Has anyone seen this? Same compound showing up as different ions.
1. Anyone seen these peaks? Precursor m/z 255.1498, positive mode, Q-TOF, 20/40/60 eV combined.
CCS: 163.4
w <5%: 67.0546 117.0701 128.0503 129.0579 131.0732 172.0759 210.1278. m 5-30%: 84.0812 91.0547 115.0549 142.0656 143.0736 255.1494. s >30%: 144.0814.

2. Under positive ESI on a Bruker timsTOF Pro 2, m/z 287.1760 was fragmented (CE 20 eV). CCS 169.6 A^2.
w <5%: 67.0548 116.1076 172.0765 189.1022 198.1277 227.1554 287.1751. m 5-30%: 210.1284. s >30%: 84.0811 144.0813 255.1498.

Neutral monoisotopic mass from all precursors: 286.1687 from 255.1498 as [M+H-CH3OH]+, 286.1687 from 287.1760 as [M+H]+.
1. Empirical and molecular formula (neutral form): C17H22N2O2
2. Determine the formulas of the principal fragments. from the [M+H]+ precursor, 255.1498 C16H19N2O+, 172.0765 C11H10NO+, 144.0813 C10H10N+, 84.0811 C5H10N+
3. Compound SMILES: C1CCC1(CNC(=O)Cc1c[nH]c2cc(C)ccc12)OC
4. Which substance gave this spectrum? N-[(1-methoxycyclobutyl)methyl]-2-(6-methyl-1H-indol-3-yl)acetamide
